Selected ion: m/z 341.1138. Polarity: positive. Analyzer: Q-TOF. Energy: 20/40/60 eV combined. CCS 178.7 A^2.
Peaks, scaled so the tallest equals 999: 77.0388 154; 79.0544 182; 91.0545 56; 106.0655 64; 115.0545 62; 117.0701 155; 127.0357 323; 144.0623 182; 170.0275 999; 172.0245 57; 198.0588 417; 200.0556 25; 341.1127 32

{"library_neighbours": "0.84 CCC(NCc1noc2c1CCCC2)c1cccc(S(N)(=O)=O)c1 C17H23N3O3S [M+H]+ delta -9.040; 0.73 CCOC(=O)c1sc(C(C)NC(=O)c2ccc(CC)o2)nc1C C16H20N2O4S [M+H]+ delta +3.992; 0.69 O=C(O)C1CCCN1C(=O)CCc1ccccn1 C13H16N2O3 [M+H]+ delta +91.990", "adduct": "[M+H]+", "formula": "C16H18F2N2O2S", "smiles": "CCC(NCc1cc(F)ccc1F)c1cccc(S(N)(=O)=O)c1"}
